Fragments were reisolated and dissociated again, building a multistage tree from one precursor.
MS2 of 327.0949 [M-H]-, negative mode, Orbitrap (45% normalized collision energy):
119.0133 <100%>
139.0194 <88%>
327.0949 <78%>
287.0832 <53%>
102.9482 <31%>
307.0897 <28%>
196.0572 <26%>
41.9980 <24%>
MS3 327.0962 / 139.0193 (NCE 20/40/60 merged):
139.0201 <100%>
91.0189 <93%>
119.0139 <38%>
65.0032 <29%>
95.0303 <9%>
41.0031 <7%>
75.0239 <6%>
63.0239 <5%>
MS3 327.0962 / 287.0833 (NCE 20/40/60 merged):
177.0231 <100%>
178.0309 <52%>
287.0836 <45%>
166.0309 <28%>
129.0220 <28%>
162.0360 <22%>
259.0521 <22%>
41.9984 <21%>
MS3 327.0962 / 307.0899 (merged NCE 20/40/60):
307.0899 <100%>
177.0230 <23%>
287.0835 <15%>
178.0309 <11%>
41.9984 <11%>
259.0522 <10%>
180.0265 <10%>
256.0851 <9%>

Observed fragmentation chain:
C15H14F3N2O3-, minus F2H2 gives C15H12FN2O3-
C15H14F3N2O3-, minus FH gives C15H13F2N2O3-
1. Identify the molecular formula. C15H15F3N2O3
2. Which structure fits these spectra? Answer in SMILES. c1cc(C(F)(F)F)c(C(=O)N2CCN(C3CC3)C(=O)C2)cc1O
